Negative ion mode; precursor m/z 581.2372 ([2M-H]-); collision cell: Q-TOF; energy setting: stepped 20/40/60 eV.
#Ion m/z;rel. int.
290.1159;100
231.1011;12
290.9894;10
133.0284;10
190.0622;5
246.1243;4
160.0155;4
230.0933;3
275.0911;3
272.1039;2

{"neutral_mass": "291.1219", "formula": "C14H17N3O4", "rdbe": "8", "groups": "carboxylic acid; amide; pyridine", "smiles": "Cc1noc2ncc(NC(=O)CC(C)(C)CC(=O)O)cc12"}
